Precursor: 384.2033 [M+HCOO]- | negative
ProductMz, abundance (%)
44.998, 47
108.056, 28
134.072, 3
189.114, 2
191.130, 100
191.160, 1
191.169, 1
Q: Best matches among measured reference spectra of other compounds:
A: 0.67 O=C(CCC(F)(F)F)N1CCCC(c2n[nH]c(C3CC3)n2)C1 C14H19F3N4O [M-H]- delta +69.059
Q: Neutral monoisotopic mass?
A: 339.2059
Q: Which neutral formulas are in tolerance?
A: C15H30FNO6 (-1.8 ppm), C19H25N5O (-2.4 ppm), C11H27ClFN9 (-3.2 ppm), C12H30N5O4P (+4.6 ppm); 11 CHNOPSFCl formulas within 5 ppm
Q: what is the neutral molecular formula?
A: C19H25N5O
Q: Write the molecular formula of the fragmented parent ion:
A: C20H26N5O3-
Q: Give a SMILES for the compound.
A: Cc1cc(NC2CCN(C(=O)Nc3ccc(C)c(C)c3)CC2)ncn1
Q: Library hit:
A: N-(3,4-Dimethylphenyl)-4-[(6-methylpyrimidin-4-yl)amino]piperidine-1-carboxamide
Q: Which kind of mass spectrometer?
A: Orbitrap ID-X
Q: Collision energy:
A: NCE 60
